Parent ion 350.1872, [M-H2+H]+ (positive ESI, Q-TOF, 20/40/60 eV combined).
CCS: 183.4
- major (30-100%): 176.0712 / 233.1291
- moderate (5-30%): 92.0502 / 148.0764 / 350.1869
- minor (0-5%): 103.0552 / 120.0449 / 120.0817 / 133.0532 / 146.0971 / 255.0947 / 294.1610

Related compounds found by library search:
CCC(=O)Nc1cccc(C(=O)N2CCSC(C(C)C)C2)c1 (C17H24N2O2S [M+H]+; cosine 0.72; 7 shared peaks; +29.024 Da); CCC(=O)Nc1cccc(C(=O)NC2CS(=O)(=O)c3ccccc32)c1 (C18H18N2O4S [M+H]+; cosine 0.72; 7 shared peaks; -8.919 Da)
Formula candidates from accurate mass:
C21H25N3O2 (+2.6 ppm), C16H26ClN7 (+5.0 ppm), C26H25N (-8.9 ppm), C19H24F3N3 (+9.5 ppm); 31 CHNOPSFCl formulas within 10 ppm
Which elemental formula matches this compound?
C21H25N3O2
Can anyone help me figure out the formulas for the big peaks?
233.1291 C13H17N2O2+, 176.0712 C10H10NO2+, 148.0764 C9H10NO+, 120.0817 C8H10N+, 92.0502 C6H6N+
Predicted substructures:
amide, aniline nitrogen, benzene ring
Compound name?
N-[2-(2,3-dihydro-1H-indol-1-yl)propyl]-3-propanamidobenzamide
Which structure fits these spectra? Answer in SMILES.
CCC(=O)Nc1cccc(C(=O)NCC(C)N2CCc3ccccc32)c1
